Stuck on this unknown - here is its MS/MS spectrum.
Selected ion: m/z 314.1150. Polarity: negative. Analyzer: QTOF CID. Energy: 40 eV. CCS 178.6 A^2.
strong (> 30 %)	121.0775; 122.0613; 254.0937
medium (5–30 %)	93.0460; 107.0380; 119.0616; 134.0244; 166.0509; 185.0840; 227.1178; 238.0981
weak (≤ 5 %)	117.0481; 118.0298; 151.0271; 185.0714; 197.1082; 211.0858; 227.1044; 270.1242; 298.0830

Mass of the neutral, [M-H]- basis: 314.1150 + 1.0073 = 315.1223 Da
Tolerance 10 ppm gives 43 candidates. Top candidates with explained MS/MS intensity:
C16H17N3O4 +1.2 ppm, 100%
C14H22NO5P -4.1 ppm, 100%
C10H18N7O3P +4.5 ppm, 100%
C9H14FN9O3 +6.1 ppm, 100%
Tied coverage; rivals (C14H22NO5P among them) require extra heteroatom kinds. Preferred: C16H17N3O4, +1.2 ppm, RDBE 10.
Going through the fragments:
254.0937 C14H12N3O2-, loss of C2H4O2
134.0244 C7H4NO2-, loss of C9H12N2O2
122.0613 C7H8NO-, loss of C9H8N2O3
121.0775 C7H9N2-, loss of C9H7NO4
119.0616 C7H7N2-, loss of C9H9NO4
107.0380 C6H5NO-, loss of C10H11N2O3
93.0460 C5H5N2-, loss of C11H11NO4
Bond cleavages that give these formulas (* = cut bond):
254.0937 *Oc1cc(NC(=O)c2n[nH]c3c2CCCC3)ccc1*
134.0244 *Nc1ccc(C(=O)O)c(*)c1
122.0613 *Nc1ccc(*)c(OC)c1
121.0775 *c1n[nH]c2c1CCCC2
Compound: 2-methoxy-4-(4,5,6,7-tetrahydro-1H-indazole-3-amido)benzoic acid. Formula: C16H17N3O4. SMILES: COc1cc(NC(=O)c2n[nH]c3c2CCCC3)ccc1C(=O)O.
